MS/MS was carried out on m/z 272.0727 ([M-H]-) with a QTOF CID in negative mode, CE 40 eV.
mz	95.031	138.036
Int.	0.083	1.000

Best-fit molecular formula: C15H12FNO3. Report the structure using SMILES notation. O=C(O)c1cccc(CNC(=O)c2cccc(F)c2)c1. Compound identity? 3-{[(3-fluorophenyl)formamido]methyl}benzoic acid.
